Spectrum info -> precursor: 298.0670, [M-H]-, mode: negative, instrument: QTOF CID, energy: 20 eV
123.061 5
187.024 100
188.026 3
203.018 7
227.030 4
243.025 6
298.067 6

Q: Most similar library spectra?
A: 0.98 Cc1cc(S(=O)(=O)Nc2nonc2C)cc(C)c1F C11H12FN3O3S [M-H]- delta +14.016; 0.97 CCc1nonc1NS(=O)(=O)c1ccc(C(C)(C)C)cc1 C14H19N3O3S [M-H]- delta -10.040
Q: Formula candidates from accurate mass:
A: C12H14FN3O3S (+1.0 ppm), C7H14F5N3O2S (+5.3 ppm), C8H13F3N5O2P (-5.4 ppm), C20H13NS (-8.7 ppm), C9H18NO8P (-9.1 ppm); 49 CHNOPSFCl formulas within 10 ppm
Q: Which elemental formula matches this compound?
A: C12H14FN3O3S
Q: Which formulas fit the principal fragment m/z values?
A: 187.024 C8H8FO2S-; 123.061 C8H8F-
Q: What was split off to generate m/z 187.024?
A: C4H5N3O
Q: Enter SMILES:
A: CCc1nonc1NS(=O)(=O)c1cc(C)c(F)c(C)c1
